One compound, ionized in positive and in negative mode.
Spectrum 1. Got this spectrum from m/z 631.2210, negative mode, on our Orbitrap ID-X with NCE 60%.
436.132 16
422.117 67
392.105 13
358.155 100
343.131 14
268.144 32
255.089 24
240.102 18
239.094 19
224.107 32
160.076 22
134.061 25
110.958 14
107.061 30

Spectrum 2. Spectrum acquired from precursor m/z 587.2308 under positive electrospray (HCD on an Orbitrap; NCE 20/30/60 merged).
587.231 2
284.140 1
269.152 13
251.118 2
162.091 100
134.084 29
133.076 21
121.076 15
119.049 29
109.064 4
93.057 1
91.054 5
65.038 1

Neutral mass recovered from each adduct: 586.2228 from 631.2210 as [M+HCOO]-; 586.2235 from 587.2308 as [M+H]+.
- So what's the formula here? C32H34N4O5S
- Determine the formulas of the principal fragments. from the [M+H]+ precursor, 162.091 C10H12NO+; 134.084 C8H10N2+; 133.076 C8H9N2+; 121.076 C7H9N2+; 119.049 C8H7O+
- Identify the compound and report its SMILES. COc1ccc(-c2cccc(C(=O)N(C)C)c2)cc1S(=O)(=O)Nc1cccc(NCCNC(=O)c2cccc(C)c2)c1
- State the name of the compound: Orexin 2 Receptor Agonist
